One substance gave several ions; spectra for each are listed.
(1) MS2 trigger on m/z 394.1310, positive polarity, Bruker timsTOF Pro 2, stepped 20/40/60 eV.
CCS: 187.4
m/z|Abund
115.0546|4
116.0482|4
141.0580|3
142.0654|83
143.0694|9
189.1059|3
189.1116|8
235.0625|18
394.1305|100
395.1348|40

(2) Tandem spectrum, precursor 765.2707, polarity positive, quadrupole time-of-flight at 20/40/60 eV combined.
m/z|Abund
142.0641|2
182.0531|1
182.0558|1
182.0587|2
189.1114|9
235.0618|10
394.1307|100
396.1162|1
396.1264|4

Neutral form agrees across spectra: 371.1418 from 394.1310 as [M+Na]+; 371.1407 from 765.2707 as [2M+Na]+.
- Which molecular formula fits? C18H21N5O2S
- Major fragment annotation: from the [M+Na]+ precursor, 235.0625 C8H12N4NaOS+, 189.1116 C8H14N4Na+, 142.0654 C10H8N+
- SMILES: CCc1nc2n(n1)CCCC2NS(=O)(=O)Cc1cccc2cccnc12
